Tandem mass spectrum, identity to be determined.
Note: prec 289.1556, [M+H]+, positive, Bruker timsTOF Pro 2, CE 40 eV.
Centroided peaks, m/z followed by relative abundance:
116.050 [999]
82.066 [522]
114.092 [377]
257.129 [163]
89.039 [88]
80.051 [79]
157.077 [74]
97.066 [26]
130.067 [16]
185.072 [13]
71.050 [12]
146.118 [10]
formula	C16H20N2O3
smiles	C1(COC)CC(OC)CN1C(=O)Cc1ccc(C#N)cc1
